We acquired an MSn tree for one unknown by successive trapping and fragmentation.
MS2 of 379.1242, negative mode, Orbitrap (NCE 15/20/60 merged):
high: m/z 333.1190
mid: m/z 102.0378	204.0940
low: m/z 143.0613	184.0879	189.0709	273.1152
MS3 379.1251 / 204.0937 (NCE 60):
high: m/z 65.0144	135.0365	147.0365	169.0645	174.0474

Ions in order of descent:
C17H20FN4O3S-, minus C6H9NO3S gives C11H11FN3-
Adduct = [M+HCOO]-
Formula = C16H19FN4OS
Smiles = Cc1cc(C)n(-c2ccc(NC(=O)N3CCSCC3)cc2F)n1
